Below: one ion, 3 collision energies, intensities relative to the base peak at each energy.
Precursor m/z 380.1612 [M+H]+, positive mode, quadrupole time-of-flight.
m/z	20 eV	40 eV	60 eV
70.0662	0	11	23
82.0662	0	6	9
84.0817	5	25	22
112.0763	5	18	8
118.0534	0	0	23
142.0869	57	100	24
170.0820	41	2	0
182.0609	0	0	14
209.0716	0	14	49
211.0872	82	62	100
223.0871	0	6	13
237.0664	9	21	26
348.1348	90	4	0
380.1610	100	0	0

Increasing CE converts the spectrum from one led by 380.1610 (C21H22N3O4+) to one led by 211.0872 (C13H11N2O+).
Determine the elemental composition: C21H21N3O4
Candidate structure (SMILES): C1C(C(=O)Nc2ccc(-c3nc4ccccc4o3)cc2)CCCN1C(=O)OC
